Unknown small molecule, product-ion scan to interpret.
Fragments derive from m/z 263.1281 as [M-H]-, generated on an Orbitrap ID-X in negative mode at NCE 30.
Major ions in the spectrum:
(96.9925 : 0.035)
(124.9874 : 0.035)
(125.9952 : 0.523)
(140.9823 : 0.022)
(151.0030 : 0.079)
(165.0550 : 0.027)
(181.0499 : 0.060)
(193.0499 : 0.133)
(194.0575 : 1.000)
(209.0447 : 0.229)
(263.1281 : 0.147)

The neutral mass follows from [M-H]- as 263.1281 + 1.0073 = 264.1354 Da.
Mass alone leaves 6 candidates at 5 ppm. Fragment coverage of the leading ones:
C9H21N4O3P +0.9 ppm, 2%
C13H22F2OS -2.1 ppm, 88%
C8H17FN6O3 +2.9 ppm, 3%
C15H20O4 -3.0 ppm, 88%
Fragment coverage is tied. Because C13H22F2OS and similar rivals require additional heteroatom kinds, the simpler C15H20O4 is chosen (-3.0 ppm; RDBE 6).
Reading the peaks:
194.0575 C10H10O4-, loss of C5H9
193.0499 C10H9O4-, loss of C5H10
181.0499 C9H9O4-, loss of C6H10
151.0030 C7H3O4-, loss of C8H16
125.9952 C5H2O4-, loss of C10H17
Substructures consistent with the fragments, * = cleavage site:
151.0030 *CC1(C*)C(=O)C(O)=C(O)C1=O
125.9952 *C1(*)C(=O)C(O)=C(O)C1=O
Identity: hulupinic acid, C15H20O4, structure CC(C)=CCC1(CC=C(C)C)C(=O)C(O)=C(O)C1=O.
Structural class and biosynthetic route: Terpenoids > Meroterpenoids
